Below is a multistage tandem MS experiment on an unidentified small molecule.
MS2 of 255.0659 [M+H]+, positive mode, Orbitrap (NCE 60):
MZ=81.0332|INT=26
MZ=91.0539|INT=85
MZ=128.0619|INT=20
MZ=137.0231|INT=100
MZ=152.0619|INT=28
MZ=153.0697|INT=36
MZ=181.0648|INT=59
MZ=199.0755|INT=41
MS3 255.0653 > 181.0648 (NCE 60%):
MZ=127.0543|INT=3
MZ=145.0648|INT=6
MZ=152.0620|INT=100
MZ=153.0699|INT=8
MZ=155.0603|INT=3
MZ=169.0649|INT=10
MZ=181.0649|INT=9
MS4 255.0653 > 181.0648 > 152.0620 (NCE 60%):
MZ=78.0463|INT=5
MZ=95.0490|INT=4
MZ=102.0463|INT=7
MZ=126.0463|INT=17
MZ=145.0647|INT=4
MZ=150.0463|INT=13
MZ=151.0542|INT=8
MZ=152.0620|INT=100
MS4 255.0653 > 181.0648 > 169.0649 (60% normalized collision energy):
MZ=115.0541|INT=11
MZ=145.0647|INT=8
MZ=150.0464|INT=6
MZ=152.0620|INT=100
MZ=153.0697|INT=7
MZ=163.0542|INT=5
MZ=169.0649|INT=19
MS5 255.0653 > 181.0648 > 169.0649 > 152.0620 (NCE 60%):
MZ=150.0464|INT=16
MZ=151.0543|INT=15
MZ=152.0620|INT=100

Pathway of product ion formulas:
C15H11O4+ -(C2H2O3)-> C13H9O+ -(CHO)-> C12H8+
C15H11O4+ -(C2H2O3)-> C13H9O+ -(C)-> C12H9O+ -(HO)-> C12H8+
formula	C15H10O4
class	Phenylpropanoids and polyketides > Aurone flavonoids
smiles	O=C1C(=Cc2ccc(O)cc2)Oc2cc(O)ccc21
name	Hispidol
